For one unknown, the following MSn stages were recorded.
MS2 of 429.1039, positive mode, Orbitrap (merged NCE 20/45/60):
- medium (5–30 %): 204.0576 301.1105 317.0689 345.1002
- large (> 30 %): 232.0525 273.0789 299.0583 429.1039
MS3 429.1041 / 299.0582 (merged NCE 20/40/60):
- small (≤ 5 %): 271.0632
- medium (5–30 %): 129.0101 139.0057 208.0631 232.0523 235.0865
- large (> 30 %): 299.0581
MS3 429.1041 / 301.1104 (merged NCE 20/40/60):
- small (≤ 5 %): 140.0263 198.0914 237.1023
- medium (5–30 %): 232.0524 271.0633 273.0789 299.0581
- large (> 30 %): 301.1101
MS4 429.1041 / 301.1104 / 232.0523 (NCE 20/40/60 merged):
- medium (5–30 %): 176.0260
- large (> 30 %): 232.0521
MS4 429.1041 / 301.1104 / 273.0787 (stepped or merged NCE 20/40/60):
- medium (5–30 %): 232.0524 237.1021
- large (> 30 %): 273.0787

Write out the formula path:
C22H22ClN2O3S+, minus C6H10OS gives C16H12ClN2O2+
C22H22ClN2O3S+, minus C5H4O2S gives C17H18ClN2O+, minus C4H7N gives C13H11ClNO+
C22H22ClN2O3S+, minus C5H4O2S gives C17H18ClN2O+, minus C2H4 gives C15H14ClN2O+
What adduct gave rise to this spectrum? [M+H]+
Provide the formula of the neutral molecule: C22H21ClN2O3S
Which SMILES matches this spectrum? CCOC(=O)C1=C(N)N(c2ccc(Cl)cc2)C2=C(C(=O)CCC2)C1c1cccs1
Assigned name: ethyl 2-amino-1-(4-chlorophenyl)-5-oxo-4-(2-thienyl)-1,4,5,6,7,8-hexahydro-3-quinolinecarboxylate
